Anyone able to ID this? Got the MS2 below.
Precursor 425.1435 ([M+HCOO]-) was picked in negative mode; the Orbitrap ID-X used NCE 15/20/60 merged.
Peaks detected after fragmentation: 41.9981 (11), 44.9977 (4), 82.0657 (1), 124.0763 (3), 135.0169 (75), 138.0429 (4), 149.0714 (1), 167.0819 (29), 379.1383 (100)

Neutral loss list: CH2O2 (formic acid from the adduct) to 379.1383. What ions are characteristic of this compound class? 41.9981 = cyanate. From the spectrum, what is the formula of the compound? C18H19F3N4O2. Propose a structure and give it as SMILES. c1c(C(=O)NC2(C(=O)NC)CCCC2)cccc1-n1nccc1C(F)(F)F.
